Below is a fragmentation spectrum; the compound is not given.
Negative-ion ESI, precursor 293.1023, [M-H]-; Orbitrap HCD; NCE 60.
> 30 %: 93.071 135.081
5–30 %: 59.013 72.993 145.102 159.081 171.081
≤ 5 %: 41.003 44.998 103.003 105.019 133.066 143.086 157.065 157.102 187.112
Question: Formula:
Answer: C15H18O6
Question: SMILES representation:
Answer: CC1=CC23C(COC(=O)C2(O)CO)C(C(=O)O)=CC3C1C
Question: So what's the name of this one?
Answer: Pentalenolactone O
